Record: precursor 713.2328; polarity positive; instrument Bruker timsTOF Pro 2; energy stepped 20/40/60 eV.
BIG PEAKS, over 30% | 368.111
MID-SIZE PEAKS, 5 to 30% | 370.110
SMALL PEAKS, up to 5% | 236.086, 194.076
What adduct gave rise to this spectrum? [2M+Na]+. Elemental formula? C16H21F2NO3S. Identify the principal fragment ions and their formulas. 236.086 C11H13F2NNaO+. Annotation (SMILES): c1c(F)ccc(F)c1C(CC)NC(=O)CS(=O)(=O)C1CCCC1. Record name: 2-(cyclopentanesulfonyl)-N-[1-(2,5-difluorophenyl)propyl]acetamide.
